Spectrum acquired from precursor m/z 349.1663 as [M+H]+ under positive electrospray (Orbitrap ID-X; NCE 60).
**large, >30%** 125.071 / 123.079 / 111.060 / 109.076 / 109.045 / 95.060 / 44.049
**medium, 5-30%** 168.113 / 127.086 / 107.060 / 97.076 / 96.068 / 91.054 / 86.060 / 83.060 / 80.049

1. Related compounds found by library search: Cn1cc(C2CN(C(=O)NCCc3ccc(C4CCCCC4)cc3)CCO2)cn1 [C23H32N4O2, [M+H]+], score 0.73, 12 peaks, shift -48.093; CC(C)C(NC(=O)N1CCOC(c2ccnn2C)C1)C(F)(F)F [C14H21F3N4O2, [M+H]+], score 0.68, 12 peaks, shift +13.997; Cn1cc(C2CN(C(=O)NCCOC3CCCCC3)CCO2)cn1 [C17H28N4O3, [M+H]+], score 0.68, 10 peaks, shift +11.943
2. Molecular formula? C17H21FN4O3
3. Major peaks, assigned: 125.071 C6H9N2O+, 123.079 C6H9N3+, 95.060 C5H7N2+
4. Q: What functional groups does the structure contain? alcohol; urea; benzene ring; morpholine; pyrazole; aryl fluoride
5. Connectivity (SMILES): Cn1cc(C2CN(C(=O)NCc3ccc(CO)c(F)c3)CCO2)cn1
